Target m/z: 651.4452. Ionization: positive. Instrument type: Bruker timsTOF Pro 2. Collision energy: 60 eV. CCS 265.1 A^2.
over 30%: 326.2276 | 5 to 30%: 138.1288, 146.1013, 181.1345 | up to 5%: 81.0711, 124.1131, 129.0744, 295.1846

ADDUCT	[2M+H]+
NEUTRAL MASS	325.2188
PRECURSOR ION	C34H63N6O2S2+
FRAGMENTS	326.2276 C17H32N3OS+, 181.1345 C10H17N2O+, 146.1013 C7H16NS+, 138.1288 C9H16N+, 129.0744 C7H13S+
FORMULA	C17H31N3OS
SMILES	C1CCC2CC(NC(=O)NC3CCCCC3SC)CC1N2C
